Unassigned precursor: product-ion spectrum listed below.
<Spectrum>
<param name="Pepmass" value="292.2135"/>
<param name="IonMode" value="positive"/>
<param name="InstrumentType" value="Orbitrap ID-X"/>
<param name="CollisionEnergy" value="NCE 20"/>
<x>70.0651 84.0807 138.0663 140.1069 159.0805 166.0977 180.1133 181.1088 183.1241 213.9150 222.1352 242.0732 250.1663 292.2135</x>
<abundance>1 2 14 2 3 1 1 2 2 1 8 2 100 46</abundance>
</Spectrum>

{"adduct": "[M+H]+", "neutral_mass": "291.2059", "formula": "C15H25N5O", "rdbe": "6", "groups": "secondary amine; tertiary amine; aniline nitrogen; piperazine; pyrrolidine; pyrimidine", "smiles": "CC(C)Oc1cc(N2CCN(C3CCNC3)CC2)ncn1"}
